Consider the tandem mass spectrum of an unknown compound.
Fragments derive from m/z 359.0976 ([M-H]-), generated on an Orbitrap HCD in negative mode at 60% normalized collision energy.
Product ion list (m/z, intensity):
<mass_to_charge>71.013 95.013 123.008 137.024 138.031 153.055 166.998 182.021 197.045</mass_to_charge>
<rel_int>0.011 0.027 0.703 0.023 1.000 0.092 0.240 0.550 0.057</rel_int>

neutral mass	360.1056
precursor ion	C15H19O10-
fragments	197.045 C9H9O5-, 182.021 C8H6O5-, 153.055 C8H9O3-, 138.031 C7H6O3-, 123.008 C6H3O3-
neutral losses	C6H10O5 (an anhydrohexose) to 197.045
formula	C15H20O10
rdbe	6
class	Tannins
groups	carboxylic acid, alcohol, methoxy, glycoside, benzene ring
name	Glucosyringic acid
smiles	COc1cc(C(=O)O)cc(OC)c1OC1OC(CO)C(O)C(O)C1O
